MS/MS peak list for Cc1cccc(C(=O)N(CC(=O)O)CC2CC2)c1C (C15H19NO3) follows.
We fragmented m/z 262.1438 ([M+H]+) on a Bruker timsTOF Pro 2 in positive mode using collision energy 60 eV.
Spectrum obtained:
77.0395  90 "C6H5+"
79.0551  58
103.0549  51 "C8H7+"
105.0707  100 "C8H9+"
133.0660  6 "C9H9O+"
CCS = 158.9
